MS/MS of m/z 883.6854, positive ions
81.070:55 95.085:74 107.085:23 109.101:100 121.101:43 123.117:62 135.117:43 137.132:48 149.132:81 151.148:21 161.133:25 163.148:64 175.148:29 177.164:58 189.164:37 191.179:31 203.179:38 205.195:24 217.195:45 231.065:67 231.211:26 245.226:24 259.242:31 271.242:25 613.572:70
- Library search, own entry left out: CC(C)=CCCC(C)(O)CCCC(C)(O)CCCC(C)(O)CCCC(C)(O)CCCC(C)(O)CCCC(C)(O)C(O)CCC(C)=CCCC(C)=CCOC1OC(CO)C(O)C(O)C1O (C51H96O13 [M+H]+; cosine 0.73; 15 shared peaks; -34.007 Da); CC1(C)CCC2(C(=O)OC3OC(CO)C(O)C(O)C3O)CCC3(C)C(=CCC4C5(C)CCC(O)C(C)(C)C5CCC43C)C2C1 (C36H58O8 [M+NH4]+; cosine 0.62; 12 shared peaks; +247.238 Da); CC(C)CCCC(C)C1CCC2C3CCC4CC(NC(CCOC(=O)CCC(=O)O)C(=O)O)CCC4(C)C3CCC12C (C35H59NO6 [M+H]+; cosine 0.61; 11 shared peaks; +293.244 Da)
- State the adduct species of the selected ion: [M+H]+
- MolecularFormula: C51H94O11
- Peak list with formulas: 177.164 C13H21+, 149.132 C11H17+, 123.117 C9H15+, 109.101 C8H13+, 81.070 C6H9+
- Class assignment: Polyterpenoids
- Identify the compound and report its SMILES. CC(C)=CCCC(C)(O)CCCC(C)(O)CCCC(C)(O)CCCC(C)(O)CCCC(C)(O)CCCC(C)=CCCC(C)=CCCC(C)=CCOC1OC(CO)C(O)C(O)C1O
- Instrument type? Orbitrap ID-X
- Which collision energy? 20% (normalized)
